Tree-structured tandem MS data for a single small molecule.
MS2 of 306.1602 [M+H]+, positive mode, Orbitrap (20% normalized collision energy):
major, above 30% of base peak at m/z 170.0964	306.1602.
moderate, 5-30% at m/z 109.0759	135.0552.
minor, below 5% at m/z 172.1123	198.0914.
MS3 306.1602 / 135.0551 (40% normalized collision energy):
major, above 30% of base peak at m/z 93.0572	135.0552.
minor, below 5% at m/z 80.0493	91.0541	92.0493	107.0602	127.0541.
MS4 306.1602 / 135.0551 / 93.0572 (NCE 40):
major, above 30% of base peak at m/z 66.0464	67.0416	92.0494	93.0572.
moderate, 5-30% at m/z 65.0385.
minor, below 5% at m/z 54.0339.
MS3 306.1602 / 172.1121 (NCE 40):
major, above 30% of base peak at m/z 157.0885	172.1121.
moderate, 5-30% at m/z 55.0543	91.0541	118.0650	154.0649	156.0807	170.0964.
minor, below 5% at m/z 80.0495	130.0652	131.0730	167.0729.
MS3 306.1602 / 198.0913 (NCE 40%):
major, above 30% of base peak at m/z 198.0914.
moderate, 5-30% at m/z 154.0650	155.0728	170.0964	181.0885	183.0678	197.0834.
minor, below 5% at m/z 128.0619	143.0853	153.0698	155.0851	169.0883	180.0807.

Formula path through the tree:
C19H20N3O+, minus C12H13N gives C7H7N2O+, minus CNO gives C6H7N+
C19H20N3O+, minus C7H6N2O gives C12H14N+
C19H20N3O+, minus C6H8N2 gives C13H12NO+
1. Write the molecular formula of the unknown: C19H19N3O
2. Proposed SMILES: Cc1ccc(-n2cccc2CC(=O)NCc2ccncc2)cc1
3. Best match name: 2-[1-(4-METHYLPHENYL)-1H-PYRROL-2-YL]-N-[(PYRIDIN-4-YL)METHYL]ACETAMIDE
